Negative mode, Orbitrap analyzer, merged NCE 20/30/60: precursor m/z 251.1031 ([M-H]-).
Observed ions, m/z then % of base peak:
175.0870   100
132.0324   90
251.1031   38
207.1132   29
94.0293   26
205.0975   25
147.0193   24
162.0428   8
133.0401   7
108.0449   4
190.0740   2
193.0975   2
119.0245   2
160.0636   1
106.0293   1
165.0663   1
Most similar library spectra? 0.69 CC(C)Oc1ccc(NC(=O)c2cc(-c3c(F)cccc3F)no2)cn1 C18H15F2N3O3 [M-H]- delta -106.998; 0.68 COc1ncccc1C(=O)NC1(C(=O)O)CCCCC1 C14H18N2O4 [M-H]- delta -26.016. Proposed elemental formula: C12H16N2O4. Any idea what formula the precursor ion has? C12H15N2O4-. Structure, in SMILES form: CCCN(CC(=O)O)C(=O)c1cccnc1OC.
